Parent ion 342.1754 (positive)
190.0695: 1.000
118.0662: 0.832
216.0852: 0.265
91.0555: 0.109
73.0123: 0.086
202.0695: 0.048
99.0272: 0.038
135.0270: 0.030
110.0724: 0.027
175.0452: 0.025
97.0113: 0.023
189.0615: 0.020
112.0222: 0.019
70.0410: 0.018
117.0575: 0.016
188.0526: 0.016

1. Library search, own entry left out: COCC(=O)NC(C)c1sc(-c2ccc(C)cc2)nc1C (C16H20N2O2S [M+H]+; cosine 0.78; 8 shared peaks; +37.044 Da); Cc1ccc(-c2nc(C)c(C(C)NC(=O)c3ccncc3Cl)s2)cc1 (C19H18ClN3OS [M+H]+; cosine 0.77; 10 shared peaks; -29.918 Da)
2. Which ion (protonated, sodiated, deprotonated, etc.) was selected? [M+H]+
3. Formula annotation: C18H23N5S
4. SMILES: CCn1nncc1CNC(C)c1sc(-c2ccc(C)cc2)nc1C
5. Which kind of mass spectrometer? Bruker timsTOF Pro 2
6. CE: 60 eV
7. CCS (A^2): 179.7
